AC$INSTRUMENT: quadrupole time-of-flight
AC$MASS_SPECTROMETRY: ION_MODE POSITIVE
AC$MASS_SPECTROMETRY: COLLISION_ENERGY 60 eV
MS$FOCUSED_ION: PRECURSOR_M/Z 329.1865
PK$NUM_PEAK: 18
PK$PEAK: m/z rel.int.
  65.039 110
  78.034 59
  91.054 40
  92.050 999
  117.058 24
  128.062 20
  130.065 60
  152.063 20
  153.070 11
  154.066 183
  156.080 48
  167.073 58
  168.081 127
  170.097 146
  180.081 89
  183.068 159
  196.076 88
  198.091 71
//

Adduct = [M+H]+
Formula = C19H24N2O3
Smiles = OC1(CNCc2ccccc2OCc2ccccn2)CCOCC1
